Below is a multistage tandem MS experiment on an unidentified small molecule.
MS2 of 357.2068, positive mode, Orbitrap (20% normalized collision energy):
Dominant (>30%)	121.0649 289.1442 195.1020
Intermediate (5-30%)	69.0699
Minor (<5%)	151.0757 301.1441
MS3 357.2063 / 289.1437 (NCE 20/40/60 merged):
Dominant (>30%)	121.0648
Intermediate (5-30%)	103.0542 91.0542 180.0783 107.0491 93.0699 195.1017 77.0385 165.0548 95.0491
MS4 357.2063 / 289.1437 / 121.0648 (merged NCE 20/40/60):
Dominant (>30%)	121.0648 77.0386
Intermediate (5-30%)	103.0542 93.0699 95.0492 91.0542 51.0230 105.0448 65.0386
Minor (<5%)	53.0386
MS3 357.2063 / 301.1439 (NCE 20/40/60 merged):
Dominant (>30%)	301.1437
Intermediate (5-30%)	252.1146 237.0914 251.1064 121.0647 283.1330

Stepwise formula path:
C22H29O4+, minus C5H8 gives C17H21O4+, minus C9H12O3 gives C8H9O+
C22H29O4+, minus C4H8 gives C18H21O4+
adduct: [M+H]+
formula: C22H28O4
class: Phenylpropanoids and polyketides > Stilbenes
smiles: c1(OC)cc(CCc2ccc(OCC=C(C)C)cc2)cc(OC)c1OC
